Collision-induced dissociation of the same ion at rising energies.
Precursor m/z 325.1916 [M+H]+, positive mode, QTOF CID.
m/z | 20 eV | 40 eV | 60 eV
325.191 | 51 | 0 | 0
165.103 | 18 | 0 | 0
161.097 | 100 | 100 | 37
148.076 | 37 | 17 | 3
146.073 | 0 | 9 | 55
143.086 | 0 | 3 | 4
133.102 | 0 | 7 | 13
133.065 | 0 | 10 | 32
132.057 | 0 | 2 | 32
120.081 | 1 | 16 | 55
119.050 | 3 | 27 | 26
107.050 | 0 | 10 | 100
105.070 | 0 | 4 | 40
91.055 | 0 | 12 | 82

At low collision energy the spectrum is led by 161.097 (C11H13O+); at high energy, 107.050 (C7H7O+) takes over.
Q: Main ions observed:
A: 165.103 C9H13N2O+, 161.097 C11H13O+, 148.076 C9H10NO+, 146.073 C10H10O+, 133.102 C10H13+, 133.065 C9H9O+, 132.057 C9H8O+, 120.081 C8H10N+
Q: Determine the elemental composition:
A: C20H24N2O2
Q: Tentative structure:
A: CC1(C)CC(NC(=O)CCCc2ccccn2)c2ccccc2O1
